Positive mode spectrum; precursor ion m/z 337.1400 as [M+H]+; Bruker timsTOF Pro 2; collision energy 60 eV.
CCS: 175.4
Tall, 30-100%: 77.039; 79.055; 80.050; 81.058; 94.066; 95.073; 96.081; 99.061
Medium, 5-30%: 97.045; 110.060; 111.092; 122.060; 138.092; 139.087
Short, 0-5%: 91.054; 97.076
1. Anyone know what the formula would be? C14H22F2N2O3S
2. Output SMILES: Cc1noc(C)c1CC(C)NS(=O)(=O)CC1CCC(F)(F)C1
3. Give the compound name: 1-(3,3-difluorocyclopentyl)-N-[1-(3,5-dimethyl-1,2-oxazol-4-yl)propan-2-yl]methanesulfonamide
